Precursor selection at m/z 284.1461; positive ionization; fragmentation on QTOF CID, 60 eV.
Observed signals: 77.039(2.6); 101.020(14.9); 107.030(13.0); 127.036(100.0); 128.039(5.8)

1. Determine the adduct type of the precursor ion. [M+H]+
2. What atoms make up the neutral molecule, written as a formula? C15H19F2NO2
3. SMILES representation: O=C(O)CCC1CCN(Cc2ccc(F)cc2F)CC1
4. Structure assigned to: 3-{1-[(2,4-difluorophenyl)methyl]piperidin-4-yl}propanoic acid
